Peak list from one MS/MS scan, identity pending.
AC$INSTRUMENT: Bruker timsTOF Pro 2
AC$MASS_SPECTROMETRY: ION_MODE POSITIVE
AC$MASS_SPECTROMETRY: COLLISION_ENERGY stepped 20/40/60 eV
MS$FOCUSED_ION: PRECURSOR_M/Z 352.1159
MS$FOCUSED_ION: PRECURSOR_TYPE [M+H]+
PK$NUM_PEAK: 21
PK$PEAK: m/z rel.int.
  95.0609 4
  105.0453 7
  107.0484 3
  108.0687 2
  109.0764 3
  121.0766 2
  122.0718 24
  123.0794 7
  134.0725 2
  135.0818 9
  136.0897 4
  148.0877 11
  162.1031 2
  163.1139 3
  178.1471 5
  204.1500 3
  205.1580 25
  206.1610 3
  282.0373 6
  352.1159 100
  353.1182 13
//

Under [M+H]+, neutral M equals 352.1159 - 1.0073 = 351.1086 Da.
Accurate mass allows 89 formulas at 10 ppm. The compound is C16H21N3O2S2 (+3.1 ppm, 8 rings plus double bonds).
Here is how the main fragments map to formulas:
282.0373 C11H12N3O2S2+, loss of C5H10
178.1471 C11H18N2+, loss of C5H4NO2S2
148.0877 C8H10N3+, loss of C8H12O2S2
122.0718 C6H8N3+, loss of C10H14O2S2
109.0764 C6H9N2+, loss of C10H13NO2S2
105.0453 C6H5N2+, loss of C10H17NO2S2
Structural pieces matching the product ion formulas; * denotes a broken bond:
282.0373 *CN(*)c1ncc(NS(=O)(=O)c2ccsc2)cc1C
109.0764 *Nc1cnc(*)c(C)c1
105.0453 *Nc1cnc(*)c(C)c1
ID: Cc1cc(NS(=O)(=O)c2ccsc2)cnc1N1CCCCC1C  FORMULA: C16H21N3O2S2
